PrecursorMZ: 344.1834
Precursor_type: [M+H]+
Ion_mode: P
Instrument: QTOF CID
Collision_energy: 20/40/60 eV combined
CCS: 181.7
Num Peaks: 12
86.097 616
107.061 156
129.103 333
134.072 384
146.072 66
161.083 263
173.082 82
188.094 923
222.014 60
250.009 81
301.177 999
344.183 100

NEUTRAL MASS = 343.1757
PRECURSOR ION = C16H22N7O2+
FRAGMENTS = 301.177 C15H21N6O+; 188.094 C9H10N5+; 134.072 C7H8N3+; 129.103 C6H13N2O+; 86.097 C5H12N+
NEUTRAL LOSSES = CHNO (isocyanic acid) to 301.177
FORMULA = C16H21N7O2
RDBE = 10
GROUPS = urea, pyrazole, pyrimidine
SMILES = CCCCC(NC(N)=O)c1nc(-c2cnn3c(C)cc(C)nc23)no1
